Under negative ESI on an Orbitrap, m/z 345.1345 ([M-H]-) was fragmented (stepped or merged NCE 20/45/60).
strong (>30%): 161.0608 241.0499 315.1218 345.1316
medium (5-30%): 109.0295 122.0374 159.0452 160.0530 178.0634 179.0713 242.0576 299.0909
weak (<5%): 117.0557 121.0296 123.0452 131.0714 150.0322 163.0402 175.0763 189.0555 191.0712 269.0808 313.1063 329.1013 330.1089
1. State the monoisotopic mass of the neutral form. 346.1416
2. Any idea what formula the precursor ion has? C19H21O6-
3. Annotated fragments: 299.0909 C17H15O5-, 178.0634 C10H10O3-, 161.0608 C10H9O2-, 160.0530 C10H8O2-, 159.0452 C10H7O2-
4. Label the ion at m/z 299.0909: C17H15O5-
5. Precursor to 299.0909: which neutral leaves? C2H6O
6. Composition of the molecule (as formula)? C19H22O6
7. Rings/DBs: 9
8. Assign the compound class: Furanoid lignans / Tetrahydrofuran lignans
9. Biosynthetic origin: Shikimates and Phenylpropanoids; Lignans
10. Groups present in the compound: phenol; alcohol; methoxy; benzene ring
11. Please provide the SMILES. COc1cc(CC2COC(c3ccc(O)c(O)c3)C2CO)ccc1O
12. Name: Taxiresinol
